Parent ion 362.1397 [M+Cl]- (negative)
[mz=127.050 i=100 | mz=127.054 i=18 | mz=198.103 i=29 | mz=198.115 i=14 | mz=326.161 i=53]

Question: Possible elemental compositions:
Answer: C14H22FN5O3 (-1.1 ppm), C17H21N5O2 (+2.4 ppm), C9H25N7O4S (+4.4 ppm); 31 CHNOPSFCl formulas within 10 ppm
Question: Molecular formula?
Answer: C17H21N5O2
Question: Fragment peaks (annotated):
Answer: 326.161 C17H20N5O2-, 198.103 C12H12N3-, 127.050 C5H7N2O2-
Question: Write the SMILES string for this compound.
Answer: CCNC(=O)CNC(=O)Nc1c2c(nn1-c1ccccc1)CCC2
Question: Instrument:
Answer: Bruker timsTOF Pro 2
Question: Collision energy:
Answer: 20 eV
Question: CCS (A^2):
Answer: 189.5
